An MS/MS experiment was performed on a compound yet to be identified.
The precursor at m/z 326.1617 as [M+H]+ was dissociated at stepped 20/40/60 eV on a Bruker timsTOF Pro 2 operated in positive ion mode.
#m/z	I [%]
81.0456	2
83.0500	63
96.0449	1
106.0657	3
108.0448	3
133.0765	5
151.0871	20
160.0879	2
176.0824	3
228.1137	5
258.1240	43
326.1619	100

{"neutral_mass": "325.1539", "precursor_ion": "C17H20N5O2+", "fragments": "258.1240 C14H16N3O2+; 228.1137 C13H14N3O+; 151.0871 C8H11N2O+; 133.0765 C8H9N2+; 83.0500 C5H7O+", "formula": "C17H19N5O2", "rdbe": "11", "groups": "pyridine; pyrazole", "smiles": "CCc1cccnc1-c1nnc(C2OCCC2Cn2cccn2)o1"}
